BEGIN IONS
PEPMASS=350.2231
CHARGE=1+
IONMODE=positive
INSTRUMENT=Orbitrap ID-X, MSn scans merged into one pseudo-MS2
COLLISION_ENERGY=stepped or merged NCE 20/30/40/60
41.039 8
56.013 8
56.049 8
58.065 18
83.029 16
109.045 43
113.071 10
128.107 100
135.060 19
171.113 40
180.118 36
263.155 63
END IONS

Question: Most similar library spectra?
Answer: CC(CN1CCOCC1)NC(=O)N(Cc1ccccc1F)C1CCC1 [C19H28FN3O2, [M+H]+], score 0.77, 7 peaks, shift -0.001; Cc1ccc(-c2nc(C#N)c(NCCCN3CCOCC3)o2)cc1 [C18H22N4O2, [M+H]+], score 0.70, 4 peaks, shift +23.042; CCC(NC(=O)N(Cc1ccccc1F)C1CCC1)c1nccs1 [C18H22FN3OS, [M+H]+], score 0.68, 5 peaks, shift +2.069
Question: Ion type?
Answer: [M+H]+
Question: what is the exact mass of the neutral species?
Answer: 349.2166
Question: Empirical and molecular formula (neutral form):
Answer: C19H28FN3O2
Question: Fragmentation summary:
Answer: 263.155 C15H20FN2O+; 180.118 C11H15FN+; 171.113 C8H15N2O2+; 135.060 C9H8F+; 128.107 C7H14NO+; 113.071 C5H9N2O+; 109.045 C7H6F+; 58.065 C3H8N+
Question: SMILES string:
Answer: CC(CN1CCOCC1)NC(=O)N1CCCC1Cc1ccc(F)cc1
